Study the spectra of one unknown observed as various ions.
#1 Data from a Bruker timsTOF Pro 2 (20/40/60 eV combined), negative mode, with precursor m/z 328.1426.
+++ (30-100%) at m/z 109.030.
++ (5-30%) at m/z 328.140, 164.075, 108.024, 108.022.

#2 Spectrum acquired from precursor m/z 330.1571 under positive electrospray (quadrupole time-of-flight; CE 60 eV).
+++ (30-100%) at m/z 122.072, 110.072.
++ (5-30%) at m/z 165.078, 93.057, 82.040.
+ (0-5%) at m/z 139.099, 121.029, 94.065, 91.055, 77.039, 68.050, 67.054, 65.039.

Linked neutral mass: 329.1499 from 328.1426 as [M-H]-, 329.1498 from 330.1571 as [M+H]+
Candidate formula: C16H19N5O3. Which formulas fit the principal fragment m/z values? from the [M-H]- precursor, 164.075 C9H10NO2-, 109.030 C6H5O2-, 108.024 C6H4O2-, 108.022 C4H2N3O-. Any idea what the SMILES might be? O=C(NCc1nnc2n1CCC2)NCC1COc2ccccc2O1.
